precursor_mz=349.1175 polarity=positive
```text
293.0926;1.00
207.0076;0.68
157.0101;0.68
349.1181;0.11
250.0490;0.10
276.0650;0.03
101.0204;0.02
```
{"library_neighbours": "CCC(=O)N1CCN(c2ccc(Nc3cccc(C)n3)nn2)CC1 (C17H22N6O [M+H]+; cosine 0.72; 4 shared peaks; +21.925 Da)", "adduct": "[M+H]+", "candidate_formulas": "C15H16F4N2O3 (+1.5 ppm), C9H18F2N4O8 (+2.7 ppm), C23H18ClF (+6.1 ppm), C15H16N4O6 (+9.3 ppm); 97 CHNOPSFCl formulas within 10 ppm", "formula": "C15H16F4N2O3", "fragments": "293.0926 C12H13F4N2O2+, 250.0490 C10H8F4NO2+, 157.0101 C7H3F2O2+", "name": "1-{4-[4-(difluoromethoxy)-2,6-difluorobenzoyl]piperazin-1-yl}propan-1-one", "smiles": "CCC(=O)N1CCN(C(=O)c2c(F)cc(OC(F)F)cc2F)CC1", "instrument": "Bruker timsTOF Pro 2", "collision_energy": "stepped 20/40/60 eV", "ccs": "179.5"}
